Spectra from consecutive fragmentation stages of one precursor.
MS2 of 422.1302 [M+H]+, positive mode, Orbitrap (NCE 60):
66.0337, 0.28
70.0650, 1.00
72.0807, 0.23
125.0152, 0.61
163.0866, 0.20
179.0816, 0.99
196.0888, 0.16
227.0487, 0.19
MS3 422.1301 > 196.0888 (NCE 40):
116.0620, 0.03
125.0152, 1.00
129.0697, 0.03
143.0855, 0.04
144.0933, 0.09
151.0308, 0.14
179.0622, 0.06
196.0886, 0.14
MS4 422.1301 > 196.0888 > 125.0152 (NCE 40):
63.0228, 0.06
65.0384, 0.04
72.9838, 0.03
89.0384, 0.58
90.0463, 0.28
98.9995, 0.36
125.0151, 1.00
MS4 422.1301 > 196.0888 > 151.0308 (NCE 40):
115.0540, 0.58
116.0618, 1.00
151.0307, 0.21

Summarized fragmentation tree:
C20H25ClN3O3S+ -(C9H10N2O3S)-> C11H15ClN+ -(C4H9N)-> C7H6Cl+
C20H25ClN3O3S+ -(C9H10N2O3S)-> C11H15ClN+ -(C2H7N)-> C9H8Cl+
Assigned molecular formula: C20H24ClN3O3S. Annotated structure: O=C(c1cc(S(=O)(=O)N2CCCC2Cc2ccccc2Cl)c[nH]1)N1CCCC1.
